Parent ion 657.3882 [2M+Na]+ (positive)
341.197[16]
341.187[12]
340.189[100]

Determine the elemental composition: C19H27NO3. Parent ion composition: C38H54N2NaO6+. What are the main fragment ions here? 340.189 C19H27NNaO3+. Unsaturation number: 7. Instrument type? Bruker timsTOF Pro 2. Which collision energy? 40 eV. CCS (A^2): 276.4.
